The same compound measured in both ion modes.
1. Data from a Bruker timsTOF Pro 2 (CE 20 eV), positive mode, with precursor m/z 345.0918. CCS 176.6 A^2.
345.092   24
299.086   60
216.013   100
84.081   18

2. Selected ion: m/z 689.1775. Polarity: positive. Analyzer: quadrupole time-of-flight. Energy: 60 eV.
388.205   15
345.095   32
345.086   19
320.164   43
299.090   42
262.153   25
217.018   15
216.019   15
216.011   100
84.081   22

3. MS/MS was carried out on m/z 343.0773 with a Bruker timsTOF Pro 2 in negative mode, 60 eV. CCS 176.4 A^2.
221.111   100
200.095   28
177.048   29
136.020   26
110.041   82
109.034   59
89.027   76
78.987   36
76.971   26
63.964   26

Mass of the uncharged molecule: 344.0845 from 345.0918 as [M+H]+; 344.0851 from 689.1775 as [2M+H]+; 344.0846 from 343.0773 as [M-H]-.
{"formula": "C14H17FN2O5S", "fragments": "from the [M-H]- precursor, 221.111 C12H14FN2O-, 177.048 C9H6FN2O-, 110.041 C6H5FN-, 89.027 C6H3N-, 78.987 CH3O2S-", "name": "1-(4-fluoro-3-methanesulfonamidobenzoyl)-2-methylpyrrolidine-2-carboxylic acid", "smiles": "CC1(C(=O)O)CCCN1C(=O)c1ccc(F)c(NS(C)(=O)=O)c1"}
